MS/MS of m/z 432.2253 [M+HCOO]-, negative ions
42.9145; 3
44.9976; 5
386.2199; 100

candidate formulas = C20H29N5O3 (+0.1 ppm), C18H31F2N5S (+0.7 ppm), C14H35Cl2N7O (-2.4 ppm), C17H30FN5O4 (-2.8 ppm), C17H35F2NO4S (+4.2 ppm); 23 CHNOPSFCl formulas within 5 ppm
formula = C20H29N5O3
fragments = 386.2199 C20H28N5O3-
smiles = CC(C)(C)NC(=O)c1cccc(NC(=O)N2CCC(N3CCNC3=O)CC2)c1
instrument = Orbitrap ID-X
collision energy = NCE 15%
